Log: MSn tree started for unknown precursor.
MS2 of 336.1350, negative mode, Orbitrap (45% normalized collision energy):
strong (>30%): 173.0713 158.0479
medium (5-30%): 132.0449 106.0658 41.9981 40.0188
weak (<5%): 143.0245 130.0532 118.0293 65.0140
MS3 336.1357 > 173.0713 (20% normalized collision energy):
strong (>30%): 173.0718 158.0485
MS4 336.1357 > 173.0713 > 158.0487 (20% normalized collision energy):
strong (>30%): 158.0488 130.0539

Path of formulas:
C19H18N3O3- -(C9H9NO2)-> C10H9N2O- -(CH3)-> C9H6N2O-
- Adduct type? [M-H]-
- Elemental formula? C19H19N3O3
- Canonical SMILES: COc1cccc(-c2cc(C(=O)Nc3cc(CO)ccc3C)[nH]n2)c1
